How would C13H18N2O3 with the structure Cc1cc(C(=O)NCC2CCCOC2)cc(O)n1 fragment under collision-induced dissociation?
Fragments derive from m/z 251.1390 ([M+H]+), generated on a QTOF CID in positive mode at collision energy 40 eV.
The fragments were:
79.0549 5 C6H7+
80.0499 10 C5H6N+
92.0501 8 C6H6N+
108.0450 98 C6H6NO+
135.0560 13 C7H7N2O+
136.0402 100 C7H6NO2+
153.0667 15 C7H9N2O2+
165.0669 6 C8H9N2O2+
Ion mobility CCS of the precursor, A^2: 163.0
